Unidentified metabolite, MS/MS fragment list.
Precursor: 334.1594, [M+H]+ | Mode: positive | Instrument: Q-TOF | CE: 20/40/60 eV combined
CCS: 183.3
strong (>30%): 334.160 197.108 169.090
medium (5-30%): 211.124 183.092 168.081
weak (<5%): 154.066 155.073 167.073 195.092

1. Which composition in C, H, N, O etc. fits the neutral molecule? C17H23N3O2S
2. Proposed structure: CCN(C)S(=O)(=O)N(CC)Cc1cccc(-c2ccncc2)c1
